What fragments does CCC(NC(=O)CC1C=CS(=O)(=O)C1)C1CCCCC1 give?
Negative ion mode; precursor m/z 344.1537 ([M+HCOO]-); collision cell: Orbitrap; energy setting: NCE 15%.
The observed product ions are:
44.998/100.0,298.148/34.1 = C15H24NO3S-,234.187/11.3 = C15H24NO-,344.154/6.4
